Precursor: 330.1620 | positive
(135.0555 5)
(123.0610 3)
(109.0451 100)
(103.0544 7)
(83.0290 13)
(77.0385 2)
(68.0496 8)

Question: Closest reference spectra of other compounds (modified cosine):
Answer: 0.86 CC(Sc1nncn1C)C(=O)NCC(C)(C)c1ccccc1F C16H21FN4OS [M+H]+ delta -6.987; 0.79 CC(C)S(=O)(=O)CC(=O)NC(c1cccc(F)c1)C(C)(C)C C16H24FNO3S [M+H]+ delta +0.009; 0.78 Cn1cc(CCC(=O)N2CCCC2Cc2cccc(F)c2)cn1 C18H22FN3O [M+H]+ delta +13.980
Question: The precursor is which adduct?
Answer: [M+H]+
Question: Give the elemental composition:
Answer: C18H20FN3O2
Question: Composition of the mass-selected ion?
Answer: C18H21FN3O2+
Question: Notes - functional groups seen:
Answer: amide; benzene ring; pyrimidine; aryl fluoride
Question: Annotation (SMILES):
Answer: CC(C)(CNC(=O)c1cc(=O)[nH]c(C2CC2)n1)c1ccccc1F
Question: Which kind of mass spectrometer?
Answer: Bruker timsTOF Pro 2
Question: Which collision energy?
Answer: 60 eV
Question: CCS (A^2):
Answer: 182.5
